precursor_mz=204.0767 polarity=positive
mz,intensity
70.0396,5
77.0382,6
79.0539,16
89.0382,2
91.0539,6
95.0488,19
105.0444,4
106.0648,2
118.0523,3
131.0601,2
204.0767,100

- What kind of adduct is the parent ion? [M+H]+
- Which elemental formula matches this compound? C10H9N3O2
- Calculated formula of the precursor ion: C10H10N3O2+
- Determine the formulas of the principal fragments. 95.0488 C6H7O+; 91.0539 C7H7+; 79.0539 C6H7+; 77.0382 C6H5+; 70.0396 C2H4N3+
- Mass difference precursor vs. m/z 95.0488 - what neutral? C4H3N3O
- What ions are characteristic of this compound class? 77.0382 = phenyl
- Calculate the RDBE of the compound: 8
- Moieties: carboxylic acid; benzene ring
- Propose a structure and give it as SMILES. Cc1cc(-n2cncn2)ccc1C(=O)O
- Instrument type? Orbitrap ID-X
- CE: stepped or merged NCE 20/45/60
